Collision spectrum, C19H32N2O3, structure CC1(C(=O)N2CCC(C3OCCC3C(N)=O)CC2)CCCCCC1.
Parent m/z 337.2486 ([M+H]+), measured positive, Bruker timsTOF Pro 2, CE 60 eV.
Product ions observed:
**over 30%** 69.071 [C5H9+] / 91.055 [C7H7+] / 96.081 [C6H10N+] / 107.086 [C8H11+] / 111.118 [C8H15+] / 152.107 [C9H14NO+] / 182.118 [C10H16NO2+]
**5 to 30%** 77.040 [C6H5+] / 79.055 [C6H7+] / 109.102 [C8H13+] / 110.097 [C7H12N+] / 153.091 [C9H13O2+]
Ion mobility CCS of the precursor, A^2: 183.5
